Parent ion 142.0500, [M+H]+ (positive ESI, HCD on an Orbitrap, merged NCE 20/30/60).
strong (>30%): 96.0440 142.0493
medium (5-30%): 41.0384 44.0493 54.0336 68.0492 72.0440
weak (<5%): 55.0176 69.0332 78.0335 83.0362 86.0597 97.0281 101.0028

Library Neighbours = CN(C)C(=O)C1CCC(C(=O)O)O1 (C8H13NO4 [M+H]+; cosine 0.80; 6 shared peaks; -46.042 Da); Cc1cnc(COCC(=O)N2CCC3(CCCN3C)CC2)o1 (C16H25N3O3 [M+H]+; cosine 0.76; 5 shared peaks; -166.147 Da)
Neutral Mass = 141.0426
Formula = C6H7NO3
Precursor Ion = C6H8NO3+
Fragments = 96.0440 C5H6NO+, 83.0362 C4H5NO+, 68.0492 C4H6N+, 54.0336 C3H4N+, 41.0384 C3H5+
Groups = carboxylic acid
Smiles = C(Cc1cnco1)C(=O)O
